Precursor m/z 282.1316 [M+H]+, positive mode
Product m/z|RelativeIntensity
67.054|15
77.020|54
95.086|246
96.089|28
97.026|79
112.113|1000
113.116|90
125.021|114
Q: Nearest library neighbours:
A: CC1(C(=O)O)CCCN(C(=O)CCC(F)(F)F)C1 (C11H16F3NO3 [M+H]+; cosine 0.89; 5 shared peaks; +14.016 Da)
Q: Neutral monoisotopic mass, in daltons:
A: 281.1239
Q: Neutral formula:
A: C12H18F3NO3
Q: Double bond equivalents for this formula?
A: 3
Q: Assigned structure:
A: CC1CCC(NC(=O)CCC(F)(F)F)(C(=O)O)CC1
Q: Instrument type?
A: Bruker timsTOF Pro 2
Q: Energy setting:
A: 40 eV
Q: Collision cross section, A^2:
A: 156.2
